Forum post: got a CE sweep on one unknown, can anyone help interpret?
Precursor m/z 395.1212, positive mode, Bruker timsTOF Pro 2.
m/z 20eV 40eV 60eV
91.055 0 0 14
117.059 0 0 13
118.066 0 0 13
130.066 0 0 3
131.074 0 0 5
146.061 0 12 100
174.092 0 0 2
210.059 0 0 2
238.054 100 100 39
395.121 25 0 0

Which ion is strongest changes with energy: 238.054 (C11H12NO3S+) at the low end, 146.061 (C9H8NO+) at the high end.
{"adduct": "[M+H]+", "fragments": "238.054 C11H12NO3S+, 146.061 C9H8NO+, 118.066 C8H8N+, 117.059 C8H7N+, 91.055 C7H7+", "formula": "C17H22N4O3S2", "smiles": "Cc1cc(N2CCCS2(=O)=O)ccc1C(=O)Nc1nnc(C(C)(C)C)s1"}
